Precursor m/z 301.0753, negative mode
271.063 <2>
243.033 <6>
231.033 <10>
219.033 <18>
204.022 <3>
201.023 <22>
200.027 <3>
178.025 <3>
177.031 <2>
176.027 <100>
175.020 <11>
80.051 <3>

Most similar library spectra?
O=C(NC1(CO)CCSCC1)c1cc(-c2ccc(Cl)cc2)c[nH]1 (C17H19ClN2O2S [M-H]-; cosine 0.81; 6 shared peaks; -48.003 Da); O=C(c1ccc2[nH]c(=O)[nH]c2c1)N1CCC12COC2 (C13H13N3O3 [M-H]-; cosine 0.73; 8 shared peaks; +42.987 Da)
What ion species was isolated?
[M-H]-
Formula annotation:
C16H15ClN2O2
Formula, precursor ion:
C16H14ClN2O2-
What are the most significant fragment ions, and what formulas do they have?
243.033 C13H8ClN2O-, 231.033 C12H8ClN2O-, 219.033 C11H8ClN2O-, 201.023 C11H6ClN2-, 176.027 C10H7ClN-
SMILES:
O=C(c1cc(-c2ccc(Cl)cc2)c[nH]1)N1CCC12COC2
Which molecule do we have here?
1-[4-(4-chlorophenyl)-1H-pyrrole-2-carbonyl]-6-oxa-1-azaspiro[3.3]heptane
Instrument:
Bruker timsTOF Pro 2
CE:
40 eV
CCS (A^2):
175.1
